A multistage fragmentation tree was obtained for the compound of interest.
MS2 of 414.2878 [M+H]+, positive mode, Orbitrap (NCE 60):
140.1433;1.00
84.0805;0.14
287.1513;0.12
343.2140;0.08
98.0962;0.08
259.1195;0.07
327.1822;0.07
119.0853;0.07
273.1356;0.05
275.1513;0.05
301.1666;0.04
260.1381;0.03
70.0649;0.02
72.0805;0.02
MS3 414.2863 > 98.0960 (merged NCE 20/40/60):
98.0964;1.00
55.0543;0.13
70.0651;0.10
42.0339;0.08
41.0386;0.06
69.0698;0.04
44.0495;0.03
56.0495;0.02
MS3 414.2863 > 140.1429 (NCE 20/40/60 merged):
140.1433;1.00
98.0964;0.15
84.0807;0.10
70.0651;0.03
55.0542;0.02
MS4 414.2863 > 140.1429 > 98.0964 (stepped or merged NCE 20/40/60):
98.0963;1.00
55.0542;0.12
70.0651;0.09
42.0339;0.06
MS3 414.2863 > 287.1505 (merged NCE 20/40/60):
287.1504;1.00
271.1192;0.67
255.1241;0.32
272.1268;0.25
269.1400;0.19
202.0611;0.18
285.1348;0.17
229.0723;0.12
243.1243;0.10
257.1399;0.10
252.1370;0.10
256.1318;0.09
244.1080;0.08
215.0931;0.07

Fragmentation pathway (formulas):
C23H36N5O2+ -(C17H24N4O2)-> C6H12N+
C23H36N5O2+ -(C14H18N4O2)-> C9H18N+ -(C3H6)-> C6H12N+
C23H36N5O2+ -(C8H17N)-> C15H19N4O2+
FORMULA	C23H35N5O2
SMILES	COc1cc2nc(N3CCCC3)nc(NCCCCCN3CCCC3)c2cc1OC
